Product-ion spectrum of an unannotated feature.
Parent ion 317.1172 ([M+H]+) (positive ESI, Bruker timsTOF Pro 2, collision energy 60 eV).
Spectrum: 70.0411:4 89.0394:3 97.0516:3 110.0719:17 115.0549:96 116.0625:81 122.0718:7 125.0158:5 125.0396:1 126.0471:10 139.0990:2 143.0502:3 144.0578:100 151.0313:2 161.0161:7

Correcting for [M+H]+, the parent compound comes out at 317.1172 - 1.0073 = 316.1099 Da.
Taking C16H17ClN4O from the 60 candidates at 10 ppm (+2.6 ppm error, RDBE 10).
Main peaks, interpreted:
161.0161 C10H6Cl+, loss of C6H12N4O
126.0471 C10H6+, loss of C6H12ClN4O
125.0158 C7H6Cl+, loss of C9H12N4O; chlorobenzyl
122.0718 C6H8N3+, loss of C10H10ClNO
116.0625 C9H8+, loss of C7H10ClN4O
115.0549 C9H7+, loss of C7H11ClN4O
110.0719 C5H8N3+, loss of C11H10ClNO
89.0394 C7H5+, loss of C9H13ClN4O
70.0411 C2H4N3+, loss of C14H14ClNO
Candidate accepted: c1cc(Cl)cc(C2CC2C(=O)NCc2nncn2C2CC2)c1, C16H17ClN4O.
